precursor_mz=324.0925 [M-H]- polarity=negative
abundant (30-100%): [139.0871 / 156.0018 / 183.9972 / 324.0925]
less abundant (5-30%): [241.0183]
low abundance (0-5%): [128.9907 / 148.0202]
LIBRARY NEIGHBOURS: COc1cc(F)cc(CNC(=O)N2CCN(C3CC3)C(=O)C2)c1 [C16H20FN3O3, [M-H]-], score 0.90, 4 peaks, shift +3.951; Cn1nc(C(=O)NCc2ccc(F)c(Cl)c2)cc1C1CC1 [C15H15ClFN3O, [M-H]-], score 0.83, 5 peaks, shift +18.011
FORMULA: C15H17ClFN3O2
FRAGMENTS: 241.0183 C10H7ClFN2O2-; 183.9972 C8H4ClFNO-; 156.0018 C7H4ClFN-; 139.0871 C7H11N2O-
RDBE: 8
SMILES: Fc1ccc(CNC(=O)N2CC(=O)N(CC3CC3)C2)cc1Cl
INSTRUMENT: Bruker timsTOF Pro 2
COLLISION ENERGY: 20 eV
CCS: 180.1
